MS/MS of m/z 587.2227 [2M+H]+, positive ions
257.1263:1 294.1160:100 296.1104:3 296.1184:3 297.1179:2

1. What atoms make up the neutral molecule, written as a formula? C15H19NO3S
2. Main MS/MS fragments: 294.1160 C15H20NO3S+
3. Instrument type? Bruker timsTOF Pro 2
4. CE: 20 eV
5. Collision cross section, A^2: 239.8
